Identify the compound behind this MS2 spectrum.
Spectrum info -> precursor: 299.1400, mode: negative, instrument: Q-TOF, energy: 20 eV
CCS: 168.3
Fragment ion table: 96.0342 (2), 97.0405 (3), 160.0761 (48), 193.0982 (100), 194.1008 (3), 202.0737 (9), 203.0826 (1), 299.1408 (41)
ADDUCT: [M-H]-
FORMULA: C17H20N2O3
SMILES: CC(NC(=O)NC1C=CC(CO)C1)c1cc2ccccc2o1
